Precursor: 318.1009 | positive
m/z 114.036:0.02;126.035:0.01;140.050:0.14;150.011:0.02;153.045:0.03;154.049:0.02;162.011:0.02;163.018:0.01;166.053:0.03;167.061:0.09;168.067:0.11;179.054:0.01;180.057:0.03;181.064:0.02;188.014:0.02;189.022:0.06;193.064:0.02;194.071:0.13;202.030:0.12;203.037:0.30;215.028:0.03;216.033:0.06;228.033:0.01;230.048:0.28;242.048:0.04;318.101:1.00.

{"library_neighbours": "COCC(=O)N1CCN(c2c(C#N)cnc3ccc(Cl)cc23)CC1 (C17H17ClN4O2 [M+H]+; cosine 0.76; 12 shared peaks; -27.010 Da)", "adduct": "[M+H]+", "formula": "C16H16ClN3O2", "smiles": "COCC1CN(c2c(C#N)cnc3c(Cl)cccc23)CCO1", "instrument": "Bruker timsTOF Pro 2", "collision_energy": "stepped 20/40/60 eV", "ccs": "171.0"}
